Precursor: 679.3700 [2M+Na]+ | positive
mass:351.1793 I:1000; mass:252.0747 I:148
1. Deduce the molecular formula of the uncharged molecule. C18H24N4O2
2. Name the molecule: N-{1-[(4-methoxyphenyl)methyl]-1H-pyrazol-3-yl}-2,2-dimethylpyrrolidine-1-carboxamide
3. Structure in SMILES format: COc1ccc(Cn2ccc(NC(=O)N3CCCC3(C)C)n2)cc1
4. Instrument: Bruker timsTOF Pro 2
5. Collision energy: stepped 20/40/60 eV
6. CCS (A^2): 251.9
